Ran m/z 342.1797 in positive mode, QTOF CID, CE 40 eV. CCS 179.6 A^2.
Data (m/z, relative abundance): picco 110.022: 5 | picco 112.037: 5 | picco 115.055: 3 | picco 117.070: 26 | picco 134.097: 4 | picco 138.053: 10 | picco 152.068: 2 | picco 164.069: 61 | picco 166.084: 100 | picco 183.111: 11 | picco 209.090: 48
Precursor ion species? [M+H]+
What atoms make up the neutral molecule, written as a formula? C17H22F3N3O
Deduced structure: O=C(NCC1CCN(CC(F)(F)F)C1)NC1Cc2ccccc2C1
